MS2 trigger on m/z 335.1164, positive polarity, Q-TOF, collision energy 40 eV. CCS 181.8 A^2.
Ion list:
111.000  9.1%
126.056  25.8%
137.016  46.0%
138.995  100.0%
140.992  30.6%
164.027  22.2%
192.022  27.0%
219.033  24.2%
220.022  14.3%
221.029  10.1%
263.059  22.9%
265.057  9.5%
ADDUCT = [M+H]+
CANDIDATE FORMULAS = C9H19N8O2PS (+0.6 ppm), C17H19ClN2O3 (+2.1 ppm), C13H12F2N8O (-3.3 ppm), C11H19F4N2O3P (+6.5 ppm); 82 CHNOPSFCl formulas within 10 ppm
FORMULA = C17H19ClN2O3
RDBE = 9
GROUPS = amide, benzene ring, morpholine, aryl chloride
SMILES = CC1(C)COCCN1C(=O)Cc1coc(-c2ccc(Cl)cc2)n1
